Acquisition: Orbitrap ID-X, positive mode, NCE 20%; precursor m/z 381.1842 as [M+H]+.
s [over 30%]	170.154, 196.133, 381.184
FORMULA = C19H28N2O4S
SMILES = CS(=O)(=O)c1ccc(CNC(=O)N2CCC(C3CCOCC3)CC2)cc1
